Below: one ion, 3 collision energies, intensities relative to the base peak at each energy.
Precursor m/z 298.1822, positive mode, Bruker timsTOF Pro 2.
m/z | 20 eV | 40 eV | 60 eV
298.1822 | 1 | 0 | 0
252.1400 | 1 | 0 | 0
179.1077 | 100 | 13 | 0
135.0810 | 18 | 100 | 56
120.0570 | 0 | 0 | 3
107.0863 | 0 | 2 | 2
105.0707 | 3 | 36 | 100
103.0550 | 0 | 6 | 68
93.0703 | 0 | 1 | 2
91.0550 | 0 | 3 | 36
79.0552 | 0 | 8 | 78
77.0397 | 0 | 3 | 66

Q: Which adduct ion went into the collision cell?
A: [M+H]+
Q: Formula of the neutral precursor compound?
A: C16H24FNO3
Q: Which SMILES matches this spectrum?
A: CCOCc1cc(CN2CC(F)CC2CO)ccc1OC
Q: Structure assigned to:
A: [(2S,4S)-1-{[3-(ethoxymethyl)-4-methoxyphenyl]methyl}-4-fluoropyrrolidin-2-yl]methanol
